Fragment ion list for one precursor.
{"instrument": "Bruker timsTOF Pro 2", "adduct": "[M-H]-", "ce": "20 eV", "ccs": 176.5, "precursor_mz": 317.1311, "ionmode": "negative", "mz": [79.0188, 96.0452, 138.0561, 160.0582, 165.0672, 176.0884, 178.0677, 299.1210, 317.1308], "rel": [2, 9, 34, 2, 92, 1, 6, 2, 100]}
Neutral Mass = 318.1380
Precursor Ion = C17H18FN2O3-
Fragments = 178.0677 C10H9FNO-; 165.0672 C8H9N2O2-; 138.0561 C7H8NO2-; 96.0452 C5H6NO-
Formula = C17H19FN2O3
Rdbe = 9
Groups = amide, alcohol, tertiary amine, benzene ring, pyrrolidine, furan, aryl fluoride
Smiles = OC1CC(c2cccc(F)c2)N(CC(=O)NCc2ccco2)C1
